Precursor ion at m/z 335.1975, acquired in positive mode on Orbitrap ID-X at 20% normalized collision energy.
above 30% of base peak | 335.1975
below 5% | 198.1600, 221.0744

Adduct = [M+H]+
Formula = C19H22N6
Precursor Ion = C19H23N6+
Smiles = Cc1ccc(C)c(N2CCN(c3cc(-n4ccnc4)ncn3)CC2)c1
